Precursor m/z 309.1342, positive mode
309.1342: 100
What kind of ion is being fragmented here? [M+H]+. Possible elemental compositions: C9H17F5N4O2 (-0.8 ppm), C17H16N4O2 (-1.3 ppm), C11H22Cl2N6 (-4.5 ppm); 19 CHNOPSFCl formulas within 5 ppm. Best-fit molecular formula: C17H16N4O2. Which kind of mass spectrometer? Orbitrap ID-X. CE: 20% (normalized).
